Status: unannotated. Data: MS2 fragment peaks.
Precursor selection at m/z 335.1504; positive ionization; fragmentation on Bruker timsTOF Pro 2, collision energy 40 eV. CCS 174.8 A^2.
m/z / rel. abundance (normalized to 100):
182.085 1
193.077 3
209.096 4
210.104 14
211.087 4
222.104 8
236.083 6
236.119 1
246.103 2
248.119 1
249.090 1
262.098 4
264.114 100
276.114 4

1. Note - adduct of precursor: [M+H]+
2. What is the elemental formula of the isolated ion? C19H19N4O2+
3. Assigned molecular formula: C19H18N4O2
4. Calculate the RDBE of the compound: 13
5. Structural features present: amide, benzene ring, imidazole
6. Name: 1-acetyl-N-[3-(1H-1,3-benzodiazol-2-yl)phenyl]azetidine-3-carboxamide
7. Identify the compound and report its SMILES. CC(=O)N1CC(C(=O)Nc2cccc(-c3nc4ccccc4[nH]3)c2)C1
